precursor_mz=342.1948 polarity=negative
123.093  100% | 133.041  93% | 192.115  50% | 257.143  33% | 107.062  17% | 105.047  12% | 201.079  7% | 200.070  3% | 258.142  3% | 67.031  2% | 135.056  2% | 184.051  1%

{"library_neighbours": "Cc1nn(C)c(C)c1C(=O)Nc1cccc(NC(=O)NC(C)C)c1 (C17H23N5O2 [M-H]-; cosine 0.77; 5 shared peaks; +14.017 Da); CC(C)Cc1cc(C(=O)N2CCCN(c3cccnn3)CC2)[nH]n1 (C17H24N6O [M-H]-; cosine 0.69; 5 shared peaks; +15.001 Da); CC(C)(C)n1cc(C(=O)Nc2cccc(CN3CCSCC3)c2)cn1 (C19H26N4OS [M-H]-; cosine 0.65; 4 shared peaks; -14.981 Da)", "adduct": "[M-H]-", "neutral_mass": "343.2008", "candidate_formulas": "C17H30ClN3O2 (-1.7 ppm), C18H25N5O2 (+3.6 ppm), C15H29ClF3N3 (+5.4 ppm), C23H25N3 (-8.1 ppm), C15H31F2NO3S (+8.2 ppm); 26 CHNOPSFCl formulas within 10 ppm", "formula": "C18H25N5O2", "rdbe": "9", "name": "1-(2-methylpropyl)-N-(4-{[(propan-2-yl)carbamoyl]amino}phenyl)-1H-pyrazole-4-carboxamide", "smiles": "CC(C)Cn1cc(C(=O)Nc2ccc(NC(=O)NC(C)C)cc2)cn1", "instrument": "Bruker timsTOF Pro 2", "collision_energy": "40 eV", "ccs": "201.4"}
